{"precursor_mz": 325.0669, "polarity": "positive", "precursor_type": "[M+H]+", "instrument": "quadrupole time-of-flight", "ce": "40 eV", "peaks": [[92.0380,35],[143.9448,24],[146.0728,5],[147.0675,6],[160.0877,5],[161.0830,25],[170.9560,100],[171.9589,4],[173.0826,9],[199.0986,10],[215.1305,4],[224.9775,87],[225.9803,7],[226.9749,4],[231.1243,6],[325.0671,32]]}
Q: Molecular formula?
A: C13H17BrN4O
Q: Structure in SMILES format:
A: COC1(C)CCN(c2nnc3ccc(Br)cn23)CC1
Q: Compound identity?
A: 1-{6-bromo-[1,2,4]triazolo[4,3-a]pyridin-3-yl}-4-methoxy-4-methylpiperidine
